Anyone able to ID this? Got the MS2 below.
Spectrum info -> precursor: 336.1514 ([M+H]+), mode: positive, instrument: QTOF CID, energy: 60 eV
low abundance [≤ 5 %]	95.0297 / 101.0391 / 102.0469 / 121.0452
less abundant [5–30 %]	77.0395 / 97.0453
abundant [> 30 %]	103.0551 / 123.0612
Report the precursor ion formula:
C20H19FN3O+
Write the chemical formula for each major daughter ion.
123.0612 C8H8F+, 121.0452 C8H6F+, 97.0453 C6H6F+
How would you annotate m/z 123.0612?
C8H8F+
Mass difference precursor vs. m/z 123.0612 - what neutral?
C12H11N3O
Proposed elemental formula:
C20H18FN3O
Putative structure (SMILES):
c1cc(F)cc(CN2CC(C#N)C3(C2)C(=O)Nc2ccccc23)c1C
Give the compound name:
1'-[(5-fluoro-2-methylphenyl)methyl]-2-oxo-1,2-dihydrospiro[indole-3,3'-pyrrolidine]-4'-carbonitrile
